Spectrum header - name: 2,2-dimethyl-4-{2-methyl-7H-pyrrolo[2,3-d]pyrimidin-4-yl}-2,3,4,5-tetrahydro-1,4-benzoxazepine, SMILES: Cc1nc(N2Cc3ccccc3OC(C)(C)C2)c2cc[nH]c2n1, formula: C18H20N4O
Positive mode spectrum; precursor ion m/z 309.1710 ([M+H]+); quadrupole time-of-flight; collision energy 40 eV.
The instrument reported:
| m/z | abundance |
| :--- | :--- |
| 107.051 | 6 |
| 132.057 | 4 |
| 162.103 | 6 |
| 186.103 | 5 |
| 203.130 | 100 |
| 309.172 | 9 |
